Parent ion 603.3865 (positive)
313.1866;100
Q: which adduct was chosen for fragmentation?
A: [2M+Na]+
Q: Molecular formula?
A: C17H26N2O2
Q: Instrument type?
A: Bruker timsTOF Pro 2
Q: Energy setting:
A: 20 eV
